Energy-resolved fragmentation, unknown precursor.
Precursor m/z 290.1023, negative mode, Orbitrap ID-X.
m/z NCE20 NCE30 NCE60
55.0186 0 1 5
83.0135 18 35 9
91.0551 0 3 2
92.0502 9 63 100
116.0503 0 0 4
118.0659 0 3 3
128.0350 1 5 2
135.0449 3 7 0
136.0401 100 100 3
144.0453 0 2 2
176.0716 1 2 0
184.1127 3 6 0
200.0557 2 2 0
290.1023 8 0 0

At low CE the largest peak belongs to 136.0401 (C7H6NO2-); by high CE, 92.0502 (C6H6N-) is largest.
adduct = [M-H]-
fragments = 136.0401 C7H6NO2-, 92.0502 C6H6N-, 83.0135 C4H3O2-
formula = C15H17NO5
class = Benzoic acids and derivatives
smiles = CC=CC(O)C1OC(=O)CC1Nc1ccc(C(=O)O)cc1
